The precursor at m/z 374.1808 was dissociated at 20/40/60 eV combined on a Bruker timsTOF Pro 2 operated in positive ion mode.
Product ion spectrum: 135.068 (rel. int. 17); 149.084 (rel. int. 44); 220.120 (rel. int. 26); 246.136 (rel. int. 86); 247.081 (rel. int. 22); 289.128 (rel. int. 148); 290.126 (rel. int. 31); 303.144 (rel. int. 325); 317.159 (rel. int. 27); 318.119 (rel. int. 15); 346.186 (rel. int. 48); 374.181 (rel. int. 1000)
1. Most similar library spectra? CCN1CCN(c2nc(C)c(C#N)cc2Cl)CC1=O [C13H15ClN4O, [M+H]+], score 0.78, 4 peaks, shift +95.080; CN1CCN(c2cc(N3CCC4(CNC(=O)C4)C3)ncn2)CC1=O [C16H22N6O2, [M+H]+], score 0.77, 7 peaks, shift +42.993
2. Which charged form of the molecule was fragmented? [M+H]+
3. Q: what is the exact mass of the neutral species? 373.1726
4. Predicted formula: C16H22F3N5O2
5. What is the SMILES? CN1CCN(c2cc(N3CC(C(F)(F)F)OC(C)(C)C3)ncn2)CC1=O
